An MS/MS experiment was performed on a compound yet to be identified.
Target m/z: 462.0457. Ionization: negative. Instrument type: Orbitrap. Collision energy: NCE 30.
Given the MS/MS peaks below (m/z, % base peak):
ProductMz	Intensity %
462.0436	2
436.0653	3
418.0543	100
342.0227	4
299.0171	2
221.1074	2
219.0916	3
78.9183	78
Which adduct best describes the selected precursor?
[M-H]-
From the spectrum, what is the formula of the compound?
C23H18BrN3O3
Write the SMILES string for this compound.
N#CC(=Cc1cc(C)n(-c2ccc(C(=O)O)cc2)c1C)C(=O)Nc1cccc(Br)c1
